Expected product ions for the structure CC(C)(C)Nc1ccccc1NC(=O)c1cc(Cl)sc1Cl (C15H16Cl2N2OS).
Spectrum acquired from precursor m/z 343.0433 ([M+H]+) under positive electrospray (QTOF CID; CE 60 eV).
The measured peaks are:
{"mzs": [92.0497,106.9452,115.9488,150.9175,178.9126,198.0247,199.0325,234.0017], "intensities": [5,71,6,50,100,2,6,4]}
Ion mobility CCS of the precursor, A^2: 174.5
